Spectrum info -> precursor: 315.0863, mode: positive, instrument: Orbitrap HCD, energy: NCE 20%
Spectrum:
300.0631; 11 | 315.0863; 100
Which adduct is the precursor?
[M+H]+
From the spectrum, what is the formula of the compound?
C17H14O6
Which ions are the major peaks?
300.0631 C16H12O6+
What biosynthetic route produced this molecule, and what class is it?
Shikimates and Phenylpropanoids / Flavonoids
Assigned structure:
COc1ccc(-c2cc(=O)c3c(O)c(OC)c(O)cc3o2)cc1
Which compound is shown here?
Pectolinarigenin
